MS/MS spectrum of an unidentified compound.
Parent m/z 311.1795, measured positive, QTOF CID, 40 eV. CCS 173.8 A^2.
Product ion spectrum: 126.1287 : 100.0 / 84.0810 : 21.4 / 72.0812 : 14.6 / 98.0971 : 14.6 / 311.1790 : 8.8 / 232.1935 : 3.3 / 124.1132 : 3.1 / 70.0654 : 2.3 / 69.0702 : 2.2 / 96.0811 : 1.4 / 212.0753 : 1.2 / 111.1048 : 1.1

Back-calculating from [M+H]+, 311.1795 - 1.0073 yields a neutral mass of 310.1722 Da.
24 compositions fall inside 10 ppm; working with C16H26N2O2S (+2.3 ppm; RDBE 5).
Top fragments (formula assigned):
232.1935 C15H24N2+, loss of CH3O2S
126.1287 C8H16N+, loss of C8H11NO2S
124.1132 C8H14N+, loss of C8H13NO2S
98.0971 C6H12N+, loss of C10H15NO2S
84.0810 C5H10N+, loss of C11H17NO2S; tetrahydropyridinium (piperidine type)
72.0812 C4H10N+, loss of C12H17NO2S
Rough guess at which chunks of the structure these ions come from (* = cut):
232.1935 *c1cc(NC2CCN(CCC)CC2)ccc1C
126.1287 *C1CCN(CCC)CC1
124.1132 *C1CCN(CCC)CC1
This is N-(3-methanesulfonyl-4-methylphenyl)-1-propylpiperidin-4-amine (C16H26N2O2S): CCCN1CCC(Nc2ccc(C)c(S(C)(=O)=O)c2)CC1
